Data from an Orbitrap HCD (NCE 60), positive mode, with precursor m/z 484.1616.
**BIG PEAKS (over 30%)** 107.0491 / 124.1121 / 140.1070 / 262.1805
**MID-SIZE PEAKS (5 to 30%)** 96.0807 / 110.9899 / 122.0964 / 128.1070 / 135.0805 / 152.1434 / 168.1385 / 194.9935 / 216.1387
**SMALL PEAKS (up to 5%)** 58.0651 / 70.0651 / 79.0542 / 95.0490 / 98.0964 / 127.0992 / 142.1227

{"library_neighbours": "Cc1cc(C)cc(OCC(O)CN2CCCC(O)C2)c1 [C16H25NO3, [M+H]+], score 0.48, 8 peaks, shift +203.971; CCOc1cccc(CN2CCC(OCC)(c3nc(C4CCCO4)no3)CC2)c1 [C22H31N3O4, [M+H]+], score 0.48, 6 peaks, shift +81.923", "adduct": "[M]+", "formula": "C26H30NO4S2+", "fragments": "262.1805 C16H24NO2+; 140.1070 C8H14NO+; 107.0491 C7H7O+", "class": "Quinuclidines", "name": "Aclidinium", "smiles": "O=C(OC1C[N+]2(CCCOc3ccccc3)CCC1CC2)C(O)(c1cccs1)c1cccs1"}
